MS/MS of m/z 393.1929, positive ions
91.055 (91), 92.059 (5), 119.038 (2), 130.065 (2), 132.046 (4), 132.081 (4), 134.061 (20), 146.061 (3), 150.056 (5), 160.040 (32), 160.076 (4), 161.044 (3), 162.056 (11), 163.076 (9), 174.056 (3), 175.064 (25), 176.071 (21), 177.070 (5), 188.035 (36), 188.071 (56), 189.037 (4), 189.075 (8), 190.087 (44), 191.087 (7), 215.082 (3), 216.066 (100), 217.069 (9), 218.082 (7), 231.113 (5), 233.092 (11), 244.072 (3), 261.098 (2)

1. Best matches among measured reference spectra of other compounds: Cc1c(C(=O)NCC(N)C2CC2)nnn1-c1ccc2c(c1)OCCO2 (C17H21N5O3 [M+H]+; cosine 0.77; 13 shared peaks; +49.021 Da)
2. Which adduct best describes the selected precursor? [M+H]+
3. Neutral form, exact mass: 392.1848
4. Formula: C22H24N4O3
5. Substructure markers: 91.055 = benzyl/tropylium
6. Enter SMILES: CCC(Cc1ccccc1)NC(=O)c1nnn(-c2ccc3c(c2)OCCO3)c1C
7. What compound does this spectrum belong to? 1-(2,3-dihydro-1,4-benzodioxin-6-yl)-5-methyl-N-(1-phenylbutan-2-yl)-1H-1,2,3-triazole-4-carboxamide
8. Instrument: Bruker timsTOF Pro 2
9. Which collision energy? 40 eV
10. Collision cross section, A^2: 199.1
